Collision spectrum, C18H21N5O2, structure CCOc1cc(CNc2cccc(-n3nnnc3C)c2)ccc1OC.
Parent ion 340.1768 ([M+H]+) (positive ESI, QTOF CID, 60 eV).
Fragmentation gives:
strong (>30%): 94.042 122.037 137.061 [C8H9O2+]
medium (5-30%): 66.047 77.039 [C6H5+] 79.054 [C6H7+] 91.055 [C7H7+] 105.034 [C7H5O+] 107.050 [C7H7O+] 109.065 [C7H9O+] 131.062 132.069 165.091 [C10H13O2+]
weak (<5%): 81.070 [C6H9+] 92.050 [C6H6N+] 160.088
